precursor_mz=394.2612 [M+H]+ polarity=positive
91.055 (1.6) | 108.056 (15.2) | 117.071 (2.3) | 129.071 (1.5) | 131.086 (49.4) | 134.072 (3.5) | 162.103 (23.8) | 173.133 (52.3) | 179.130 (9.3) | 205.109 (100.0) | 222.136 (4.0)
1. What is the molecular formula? C23H31N5O
2. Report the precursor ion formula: C23H32N5O+
3. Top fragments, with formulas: 222.136 C10H16N5O+, 205.109 C10H13N4O+, 179.130 C9H15N4+, 173.133 C13H17+, 162.103 C9H12N3+, 134.072 C7H8N3+, 131.086 C10H11+, 108.056 C5H6N3+
4. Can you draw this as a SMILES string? CC(C)c1ccc2c(c1)C(NC(=O)NC1CCN(c3cccnn3)CC1)CCC2
5. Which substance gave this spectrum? 3-[(1R)-7-(propan-2-yl)-1,2,3,4-tetrahydronaphthalen-1-yl]-1-[1-(pyridazin-3-yl)piperidin-4-yl]urea
6. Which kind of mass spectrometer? Bruker timsTOF Pro 2
7. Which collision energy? 40 eV
8. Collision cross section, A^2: 198.0
